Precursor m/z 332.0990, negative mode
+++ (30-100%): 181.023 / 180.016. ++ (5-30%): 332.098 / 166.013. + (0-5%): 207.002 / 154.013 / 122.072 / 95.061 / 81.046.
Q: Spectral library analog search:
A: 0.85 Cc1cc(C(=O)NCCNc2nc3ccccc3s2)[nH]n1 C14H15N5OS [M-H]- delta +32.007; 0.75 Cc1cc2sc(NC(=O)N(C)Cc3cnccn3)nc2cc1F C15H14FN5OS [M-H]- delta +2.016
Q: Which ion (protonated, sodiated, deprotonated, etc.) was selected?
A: [M-H]-
Q: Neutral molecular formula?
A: C15H16FN5OS
Q: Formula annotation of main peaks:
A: 181.023 C8H6FN2S-, 180.016 C8H5FN2S-, 166.013 C8H5FNS-
Q: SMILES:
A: Cc1cc2sc(NC(=O)N(C)Cc3cnn(C)c3)nc2cc1F
Q: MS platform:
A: Bruker timsTOF Pro 2
Q: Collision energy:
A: 40 eV
Q: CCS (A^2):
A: 181.1
